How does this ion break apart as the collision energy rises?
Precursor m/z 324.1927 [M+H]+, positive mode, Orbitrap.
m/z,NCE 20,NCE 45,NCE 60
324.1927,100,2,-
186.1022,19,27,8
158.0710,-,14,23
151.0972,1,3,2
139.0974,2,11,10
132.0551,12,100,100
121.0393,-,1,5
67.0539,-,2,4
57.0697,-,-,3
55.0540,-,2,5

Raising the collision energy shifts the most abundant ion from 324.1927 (C17H22N7+) to 132.0551 (C7H6N3+).
{"fragments": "186.1022 C11H12N3+; 158.0710 C9H8N3+; 139.0974 C6H11N4+; 132.0551 C7H6N3+", "formula": "C17H21N7", "smiles": "CN(C)c1cc(NC2CCN(c3cc(C#N)ccn3)CC2)ncn1", "name": "2-(4-{[6-(dimethylamino)pyrimidin-4-yl]amino}piperidin-1-yl)pyridine-4-carbonitrile"}
